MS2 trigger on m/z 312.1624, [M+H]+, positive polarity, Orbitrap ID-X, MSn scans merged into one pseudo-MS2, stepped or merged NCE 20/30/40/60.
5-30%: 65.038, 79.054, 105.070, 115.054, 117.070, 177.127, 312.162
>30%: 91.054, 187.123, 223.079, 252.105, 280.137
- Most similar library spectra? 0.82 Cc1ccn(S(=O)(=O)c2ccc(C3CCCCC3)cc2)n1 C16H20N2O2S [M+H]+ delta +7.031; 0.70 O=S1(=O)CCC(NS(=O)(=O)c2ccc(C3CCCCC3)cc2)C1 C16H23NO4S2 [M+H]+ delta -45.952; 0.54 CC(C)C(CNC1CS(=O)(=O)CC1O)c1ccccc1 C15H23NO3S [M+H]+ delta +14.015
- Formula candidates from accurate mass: C16H25NO3S (-1.3 ppm), C11H26ClN5OS (+1.5 ppm), C10H26N5O2PS (+2.1 ppm), C9H25N7OS2 (-3.5 ppm), C9H22FN7O2S (+3.7 ppm); 12 CHNOPSFCl formulas within 5 ppm
- Which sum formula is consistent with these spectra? C16H25NO3S
- Report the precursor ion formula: C16H26NO3S+
- Assign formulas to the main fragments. 280.137 C15H22NO2S+; 223.079 C12H15O2S+; 91.054 C7H7+
- Losses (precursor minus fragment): CH4O (methanol) to 280.137
- Structurally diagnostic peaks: 91.054 = benzyl/tropylium
- Assigned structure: COCCCNS(=O)(=O)c1ccc(C2CCCCC2)cc1
